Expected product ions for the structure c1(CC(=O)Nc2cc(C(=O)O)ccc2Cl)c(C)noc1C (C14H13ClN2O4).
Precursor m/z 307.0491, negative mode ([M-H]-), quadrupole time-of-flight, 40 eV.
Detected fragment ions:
69.036 = 10%
83.051 = 5%
90.035 = 9% = C6H4N-
92.051 = 22% = C6H6N-
94.031 = 4% = C5H4NO-
108.044 = 8% = C6H6NO-
110.062 = 53% = C6H8NO-
126.012 = 100% = C6H5ClN-
